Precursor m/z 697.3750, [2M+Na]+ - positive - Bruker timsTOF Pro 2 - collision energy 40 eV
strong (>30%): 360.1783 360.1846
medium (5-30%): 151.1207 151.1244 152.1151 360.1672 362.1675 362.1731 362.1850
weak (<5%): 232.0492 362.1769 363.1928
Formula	C18H28ClN3O
Fragments	152.1151 C6H15N3Na+; 151.1244 C9H15N2+; 151.1207 C7H16N2Na+
Rdbe	6
Smiles	C(C)(C)(CNC(=O)N1CCC(CN(C)C)C1)c1ccccc1Cl
